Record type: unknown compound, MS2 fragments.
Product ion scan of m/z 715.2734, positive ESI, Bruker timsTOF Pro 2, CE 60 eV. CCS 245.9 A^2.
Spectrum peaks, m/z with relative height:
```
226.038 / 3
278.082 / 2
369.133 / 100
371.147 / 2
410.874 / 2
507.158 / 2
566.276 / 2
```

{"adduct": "[2M+Na]+", "formula": "C20H18N4O2", "smiles": "COc1ccccc1-c1nn(C)cc1C(=O)NCc1cccc(C#N)c1"}
